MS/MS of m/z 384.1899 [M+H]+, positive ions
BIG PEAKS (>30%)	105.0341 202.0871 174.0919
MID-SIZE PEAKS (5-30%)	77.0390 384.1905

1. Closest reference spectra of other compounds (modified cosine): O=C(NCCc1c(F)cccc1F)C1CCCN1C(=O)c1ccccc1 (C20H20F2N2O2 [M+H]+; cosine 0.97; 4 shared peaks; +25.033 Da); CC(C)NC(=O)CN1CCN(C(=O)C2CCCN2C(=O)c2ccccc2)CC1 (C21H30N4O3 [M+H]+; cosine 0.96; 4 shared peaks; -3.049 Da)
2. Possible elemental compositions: C19H24F3N3O2 (+1.5 ppm), C17H29N5OS2 (+3.3 ppm), C21H31ClFNS (-6.1 ppm); 68 CHNOPSFCl formulas within 10 ppm
3. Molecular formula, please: C19H24F3N3O2
4. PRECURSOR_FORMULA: C19H25F3N3O2+
5. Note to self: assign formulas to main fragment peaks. 202.0871 C12H12NO2+; 174.0919 C11H12NO+; 105.0341 C7H5O+
6. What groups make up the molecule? amide; tertiary amine; benzene ring; pyrrolidine; trifluoromethyl
7. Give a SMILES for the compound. O=C(C1CCCN1C(=O)c1ccccc1)N1CCCN(CC(F)(F)F)CC1
8. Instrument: Bruker timsTOF Pro 2
9. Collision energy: 20/40/60 eV combined
10. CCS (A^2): 181.4
